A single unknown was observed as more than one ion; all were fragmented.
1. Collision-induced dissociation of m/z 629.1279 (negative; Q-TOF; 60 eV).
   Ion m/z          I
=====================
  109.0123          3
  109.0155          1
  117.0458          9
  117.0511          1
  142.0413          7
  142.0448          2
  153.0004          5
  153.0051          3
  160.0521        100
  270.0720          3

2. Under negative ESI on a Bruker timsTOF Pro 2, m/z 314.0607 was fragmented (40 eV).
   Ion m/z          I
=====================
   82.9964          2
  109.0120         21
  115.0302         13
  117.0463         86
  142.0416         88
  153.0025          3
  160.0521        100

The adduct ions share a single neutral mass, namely 315.0676 from 629.1279 as [2M-H]-, 315.0680 from 314.0607 as [M-H]-.
From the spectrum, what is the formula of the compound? C15H13N3O3S
Label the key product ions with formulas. from the [M-H]- precursor, 160.0521 C8H6N3O-, 142.0416 C8H4N3-, 117.0463 C7H5N2-, 115.0302 C7H3N2-, 109.0120 C6H5S-
Deduced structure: O=C(O)CC(NC(=O)c1cccc2cn[nH]c12)c1cccs1
